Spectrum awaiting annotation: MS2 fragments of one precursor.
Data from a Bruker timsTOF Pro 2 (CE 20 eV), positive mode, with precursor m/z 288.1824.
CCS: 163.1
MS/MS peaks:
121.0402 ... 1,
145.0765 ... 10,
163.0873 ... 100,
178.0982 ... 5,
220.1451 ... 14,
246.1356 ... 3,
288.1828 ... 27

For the [M+H]+ case the neutral comes to 288.1824 - 1.0073 = 287.1751 Da.
Neutral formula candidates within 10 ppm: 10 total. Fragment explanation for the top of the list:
C7H23ClFN9 +0.8 ppm, 82%
C15H21N5O +1.8 ppm, 100%
C15H29NS2 +3.4 ppm, 2%
C10H21F4N5 +6.3 ppm, 0%
C14H25NO5 +6.4 ppm, 0%
Fragment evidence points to C15H21N5O; deviation +1.8 ppm, 8 rings plus double bonds.
Breaking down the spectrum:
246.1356 C12H16N5O+, loss of propene (C3H6)
220.1451 C12H18N3O+, loss of C3H4N2
178.0982 C9H12N3O+, loss of C6H10N2
163.0873 C9H11N2O+, loss of C6H11N3
145.0765 C9H9N2+, loss of C6H13N3O
Verdict: CC(C)Nc1ncccc1C(=O)N(C)CCn1cccn1 (formula C15H21N5O).
